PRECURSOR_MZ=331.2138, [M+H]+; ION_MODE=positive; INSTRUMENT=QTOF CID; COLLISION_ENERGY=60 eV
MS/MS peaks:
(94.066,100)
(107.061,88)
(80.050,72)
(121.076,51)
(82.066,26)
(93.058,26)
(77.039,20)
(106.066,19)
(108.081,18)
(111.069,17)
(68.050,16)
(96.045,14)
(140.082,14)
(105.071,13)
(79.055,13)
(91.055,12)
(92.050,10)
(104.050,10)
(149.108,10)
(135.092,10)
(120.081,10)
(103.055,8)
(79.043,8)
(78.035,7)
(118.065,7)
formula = C18H26N4O2
smiles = COC1CN(CCOc2cc(C)ccc2C)CC1c1cn(C)nn1
name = 4-[(3S,4S)-1-[2-(2,5-dimethylphenoxy)ethyl]-4-methoxypyrrolidin-3-yl]-1-methyl-1H-1,2,3-triazole
